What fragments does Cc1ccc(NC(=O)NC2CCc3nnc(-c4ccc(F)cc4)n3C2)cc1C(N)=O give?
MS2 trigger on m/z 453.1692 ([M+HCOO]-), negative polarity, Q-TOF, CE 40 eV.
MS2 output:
1) 149.0720: 1000 [C8H9N2O-]
2) 176.0626: 27 [C9H7FN3-]
3) 214.0781: 55 [C12H9FN3-]
4) 231.1047: 492 [C12H12FN4-]
5) 257.0838: 78
6) 364.1572: 55 [C20H19FN5O-]
7) 407.1631: 51 [C21H20FN6O2-]
CCS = 215.2
